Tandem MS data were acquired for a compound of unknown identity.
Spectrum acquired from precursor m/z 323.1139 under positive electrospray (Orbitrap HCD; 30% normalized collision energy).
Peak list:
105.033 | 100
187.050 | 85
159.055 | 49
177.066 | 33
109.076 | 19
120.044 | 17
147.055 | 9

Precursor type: [M+H]+
Empirical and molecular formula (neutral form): C17H14N4O3
Propose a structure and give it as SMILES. O=C(Cn1cnc2ccccc2c1=O)NNC(=O)c1ccccc1
Compound: N'-[2-(4-oxoquinazolin-3-yl)acetyl]benzohydrazide
